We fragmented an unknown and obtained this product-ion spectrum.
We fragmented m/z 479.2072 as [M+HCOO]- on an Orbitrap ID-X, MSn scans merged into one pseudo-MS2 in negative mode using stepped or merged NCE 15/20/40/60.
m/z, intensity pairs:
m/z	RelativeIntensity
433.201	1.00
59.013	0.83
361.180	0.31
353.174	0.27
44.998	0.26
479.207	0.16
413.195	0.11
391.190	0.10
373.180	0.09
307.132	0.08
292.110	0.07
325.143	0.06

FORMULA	C24H31FO6
SMILES	CC(=O)OCC(=O)C1(O)C(C)CC2C3CCC4=CC(=O)C=CC4(C)C3(F)C(O)CC21C
NAME	Dexamethasone acetate
